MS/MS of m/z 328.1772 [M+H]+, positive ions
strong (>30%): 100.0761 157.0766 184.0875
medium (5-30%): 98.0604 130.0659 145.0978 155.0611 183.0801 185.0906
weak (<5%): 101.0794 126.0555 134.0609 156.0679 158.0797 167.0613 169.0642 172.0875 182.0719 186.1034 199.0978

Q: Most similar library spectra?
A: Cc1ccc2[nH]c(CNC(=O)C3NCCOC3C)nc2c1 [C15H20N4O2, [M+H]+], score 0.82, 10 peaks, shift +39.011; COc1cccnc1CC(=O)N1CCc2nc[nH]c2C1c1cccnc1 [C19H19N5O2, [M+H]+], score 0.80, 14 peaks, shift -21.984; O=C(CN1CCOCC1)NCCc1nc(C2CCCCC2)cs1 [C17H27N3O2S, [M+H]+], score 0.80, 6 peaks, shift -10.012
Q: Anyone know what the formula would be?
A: C17H21N5O2
Q: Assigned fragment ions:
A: 186.1034 C11H12N3+, 184.0875 C11H10N3+, 172.0875 C10H10N3+, 157.0766 C10H9N2+, 155.0611 C10H7N2+, 145.0978 C6H13N2O2+, 100.0761 C5H10NO+, 98.0604 C5H8NO+
Q: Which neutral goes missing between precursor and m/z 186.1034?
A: C6H10N2O2
Q: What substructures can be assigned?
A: amide, tertiary amine, pyridine, morpholine, imidazole
Q: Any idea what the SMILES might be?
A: O=C(CN1CCOCC1)N1CCc2nc[nH]c2C1c1cccnc1
Q: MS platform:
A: Bruker timsTOF Pro 2
Q: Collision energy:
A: 40 eV
Q: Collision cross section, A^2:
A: 181.2
